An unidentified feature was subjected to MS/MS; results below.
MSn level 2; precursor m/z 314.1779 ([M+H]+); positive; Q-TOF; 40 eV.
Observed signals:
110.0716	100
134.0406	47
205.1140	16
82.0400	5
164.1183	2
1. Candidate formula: C17H20FN5
2. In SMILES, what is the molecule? Fc1ccc(C#N)cc1CNC(c1nnc2n1CCC2)C(C)C
